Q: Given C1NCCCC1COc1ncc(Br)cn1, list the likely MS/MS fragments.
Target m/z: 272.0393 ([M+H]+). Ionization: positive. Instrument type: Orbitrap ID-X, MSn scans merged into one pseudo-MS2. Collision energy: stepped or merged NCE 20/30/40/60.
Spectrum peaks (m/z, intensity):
strong (>30%): 44.0494 [C2H6N+] 98.0962 [C6H12N+]
medium (5-30%): 41.0385 [C3H5+] 272.0396 [C10H15BrN3O+]
weak (<5%): 55.0541 [C4H7+] 56.0493 [C3H6N+] 69.0696 [C5H9+] 70.0649 [C4H8N+]
